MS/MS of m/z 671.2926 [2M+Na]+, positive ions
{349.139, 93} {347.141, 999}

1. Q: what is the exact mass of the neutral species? 324.1508
2. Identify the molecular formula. C16H24N2O3S
3. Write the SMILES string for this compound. Cc1ccc(S(=O)(=O)N2CCC3(CCOC3)C2)cc1N(C)C
4. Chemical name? N,N,2-trimethyl-5-{2-oxa-7-azaspiro[4.4]nonane-7-sulfonyl}aniline
5. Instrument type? Bruker timsTOF Pro 2
6. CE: 40 eV
7. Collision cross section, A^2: 267.1
